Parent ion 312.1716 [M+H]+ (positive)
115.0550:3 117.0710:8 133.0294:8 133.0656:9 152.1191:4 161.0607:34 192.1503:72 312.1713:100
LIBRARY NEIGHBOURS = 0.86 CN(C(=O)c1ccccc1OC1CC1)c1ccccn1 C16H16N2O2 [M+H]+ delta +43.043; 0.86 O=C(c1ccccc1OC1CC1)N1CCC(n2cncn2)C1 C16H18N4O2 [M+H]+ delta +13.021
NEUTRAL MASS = 311.1634
FORMULA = C18H21N3O2
SMILES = Cn1ccnc1C1CCN(C(=O)c2ccccc2OC2CC2)C1
NAME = 2-[1-(2-cyclopropoxybenzoyl)pyrrolidin-3-yl]-1-methyl-1H-imidazole
INSTRUMENT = Bruker timsTOF Pro 2
COLLISION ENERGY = 20 eV
CCS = 170.9
